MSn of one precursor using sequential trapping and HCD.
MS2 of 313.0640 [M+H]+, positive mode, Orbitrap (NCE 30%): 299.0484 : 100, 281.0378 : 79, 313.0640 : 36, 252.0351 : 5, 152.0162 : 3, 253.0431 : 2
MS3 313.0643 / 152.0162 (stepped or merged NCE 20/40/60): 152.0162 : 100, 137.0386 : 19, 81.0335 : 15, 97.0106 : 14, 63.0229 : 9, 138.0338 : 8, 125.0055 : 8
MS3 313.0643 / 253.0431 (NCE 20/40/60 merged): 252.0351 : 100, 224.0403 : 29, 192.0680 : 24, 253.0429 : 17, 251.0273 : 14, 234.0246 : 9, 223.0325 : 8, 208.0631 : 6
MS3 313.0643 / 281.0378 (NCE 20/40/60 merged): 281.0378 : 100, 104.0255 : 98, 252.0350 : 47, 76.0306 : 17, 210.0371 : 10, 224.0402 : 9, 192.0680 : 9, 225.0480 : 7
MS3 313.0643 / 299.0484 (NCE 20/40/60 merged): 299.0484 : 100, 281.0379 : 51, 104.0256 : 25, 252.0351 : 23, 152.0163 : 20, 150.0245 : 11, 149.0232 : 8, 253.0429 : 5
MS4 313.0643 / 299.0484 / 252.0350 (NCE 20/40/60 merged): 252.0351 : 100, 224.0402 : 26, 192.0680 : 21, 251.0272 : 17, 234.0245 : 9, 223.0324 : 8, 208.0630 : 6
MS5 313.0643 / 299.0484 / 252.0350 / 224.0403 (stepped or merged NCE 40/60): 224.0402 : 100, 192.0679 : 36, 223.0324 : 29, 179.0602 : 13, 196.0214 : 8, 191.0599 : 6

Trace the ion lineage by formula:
C16H13N2O3S+, minus C2H4O2 gives C14H9N2OS+
C16H13N2O3S+, minus CH4O gives C15H9N2O2S+
C16H13N2O3S+, minus CH2 gives C15H11N2O3S+, minus CH3O2 gives C14H8N2OS+, minus CO gives C13H8N2S+
{"formula": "C16H12N2O3S", "smiles": "COC(=O)c1ccc(C(=O)Nc2ccc3scnc3c2)cc1"}
